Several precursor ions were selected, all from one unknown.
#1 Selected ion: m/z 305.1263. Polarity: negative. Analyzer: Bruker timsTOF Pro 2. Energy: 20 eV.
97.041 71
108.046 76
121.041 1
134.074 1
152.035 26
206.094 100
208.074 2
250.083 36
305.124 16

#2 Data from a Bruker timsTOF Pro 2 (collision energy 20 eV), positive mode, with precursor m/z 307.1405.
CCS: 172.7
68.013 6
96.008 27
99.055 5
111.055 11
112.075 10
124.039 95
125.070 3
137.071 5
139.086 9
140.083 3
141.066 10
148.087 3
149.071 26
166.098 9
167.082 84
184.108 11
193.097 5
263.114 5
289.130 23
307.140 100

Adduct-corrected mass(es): 306.1336 from 305.1263 as [M-H]-, 306.1332 from 307.1405 as [M+H]+.
What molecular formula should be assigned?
C14H18N4O4
Assign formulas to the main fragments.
from the [M+H]+ precursor, 289.130 C14H17N4O3+; 167.082 C8H11N2O2+; 149.071 C8H9N2O+; 124.039 C6H6NO2+; 96.008 C4H2NO2+
Best-matching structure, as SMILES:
CCc1nocc1C(=O)NC1COCC1Oc1cnn(C)c1
